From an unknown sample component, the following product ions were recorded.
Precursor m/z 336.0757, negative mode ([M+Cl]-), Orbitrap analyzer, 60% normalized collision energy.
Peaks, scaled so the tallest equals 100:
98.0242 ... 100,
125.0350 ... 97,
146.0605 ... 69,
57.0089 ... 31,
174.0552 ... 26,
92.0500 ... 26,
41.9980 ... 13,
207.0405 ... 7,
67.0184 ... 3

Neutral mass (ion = [M+Cl]-): 336.0757 - 34.9694 = 301.1063 Da.
18 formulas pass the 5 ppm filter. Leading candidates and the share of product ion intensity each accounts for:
C15H15N3O4 +0.1 ppm, 100%
C10H16ClN7O2 +3.0 ppm, 100%
C9H16N7O3P +3.6 ppm, 100%
C12H16FN3O5 -3.7 ppm, 91%
C10H15F4N3O3 +4.5 ppm, 67%
Candidate C15H15N3O4 preferred (+0.1 ppm, RDBE 10); candidates such as C10H16ClN7O2 achieve the same coverage only with more heteroatom kinds.
Going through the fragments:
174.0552 C10H8NO2-, loss of C5H7ClN2O2
146.0605 C9H8NO-, loss of C6H7ClN2O3
125.0350 C5H5N2O2-, loss of C10H10ClNO2
98.0242 C4H4NO2-, loss of C11H11ClN2O2
57.0089 CHN2O-, loss of C14H14ClNO3
ID: c1ccc(C(=O)NNC(=O)CCC(=O)Nc2ccccc2)o1  FORMULA: C15H15N3O4
